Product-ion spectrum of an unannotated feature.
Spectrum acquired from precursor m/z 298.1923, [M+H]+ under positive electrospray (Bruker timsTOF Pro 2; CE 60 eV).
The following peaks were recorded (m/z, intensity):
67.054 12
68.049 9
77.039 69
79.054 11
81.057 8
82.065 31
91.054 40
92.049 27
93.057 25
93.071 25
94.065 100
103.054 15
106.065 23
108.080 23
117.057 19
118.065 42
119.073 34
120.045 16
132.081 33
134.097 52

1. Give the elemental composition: C18H23N3O
2. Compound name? 3-[2-(1-methyl-1H-pyrrol-2-yl)pyrrolidin-1-yl]-N-phenylpropanamide
3. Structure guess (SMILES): C1CCN(CCC(=O)Nc2ccccc2)C1c1cccn1C
